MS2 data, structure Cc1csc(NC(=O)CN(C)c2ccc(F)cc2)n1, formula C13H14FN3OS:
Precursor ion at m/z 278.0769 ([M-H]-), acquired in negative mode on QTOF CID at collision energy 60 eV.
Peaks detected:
97.994	999
112.010	466
206.074	284
113.017	29
113.020	23
